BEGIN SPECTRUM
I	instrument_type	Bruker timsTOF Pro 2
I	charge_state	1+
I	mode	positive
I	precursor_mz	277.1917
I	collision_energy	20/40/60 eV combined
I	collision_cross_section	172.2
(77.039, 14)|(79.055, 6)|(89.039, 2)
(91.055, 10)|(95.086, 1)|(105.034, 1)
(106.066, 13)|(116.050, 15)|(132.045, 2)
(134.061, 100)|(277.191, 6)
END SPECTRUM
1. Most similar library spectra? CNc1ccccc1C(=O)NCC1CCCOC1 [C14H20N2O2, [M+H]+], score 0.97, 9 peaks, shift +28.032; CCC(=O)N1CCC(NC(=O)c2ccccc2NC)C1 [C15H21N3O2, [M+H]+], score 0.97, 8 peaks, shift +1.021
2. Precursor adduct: [M+H]+
3. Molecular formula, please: C16H24N2O2
4. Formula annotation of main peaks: 134.061 C8H8NO+; 116.050 C8H6N+; 106.066 C7H8N+; 91.055 C7H7+; 79.055 C6H7+; 77.039 C6H5+
5. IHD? 6
6. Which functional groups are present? amide; methoxy; aniline nitrogen; benzene ring
7. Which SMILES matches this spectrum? CC1(C)C(NC(=O)c2ccccc2NC)CC1(C)OC
